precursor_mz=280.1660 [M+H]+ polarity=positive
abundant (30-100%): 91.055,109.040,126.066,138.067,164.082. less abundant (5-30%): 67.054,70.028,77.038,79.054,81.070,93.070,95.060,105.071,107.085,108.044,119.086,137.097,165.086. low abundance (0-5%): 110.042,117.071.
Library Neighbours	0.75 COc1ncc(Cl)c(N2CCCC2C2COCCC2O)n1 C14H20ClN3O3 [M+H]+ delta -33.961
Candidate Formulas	C14H21N3O3 (+1.5 ppm), C12H23F2N3S (+2.3 ppm), C12H26NO4P (-4.4 ppm), C13H26ClNO3 (-5.0 ppm); 10 CHNOPSFCl formulas within 10 ppm
Formula	C14H21N3O3
Smiles	COc1ccnc(NCC2(C3(O)CCOCC3)CC2)n1
Instrument	Bruker timsTOF Pro 2
Collision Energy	40 eV
Ccs	162.8
